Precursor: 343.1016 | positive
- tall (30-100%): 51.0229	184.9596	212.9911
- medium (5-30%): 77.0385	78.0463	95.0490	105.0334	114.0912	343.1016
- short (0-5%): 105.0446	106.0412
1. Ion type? [M+H]+
2. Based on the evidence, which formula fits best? C15H23BrN2O2
3. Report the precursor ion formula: C15H24BrN2O2+
4. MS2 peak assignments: 212.9911 C9H10BrO+, 184.9596 C7H6BrO+, 78.0463 C6H6+, 77.0385 C6H5+, 51.0229 C4H3+
5. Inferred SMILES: N(CCN1CCOCC1)Cc1ccc(OCC)c(Br)c1
6. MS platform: Orbitrap ID-X, MSn scans merged into one pseudo-MS2
7. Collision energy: stepped or merged NCE 20/30/40/60
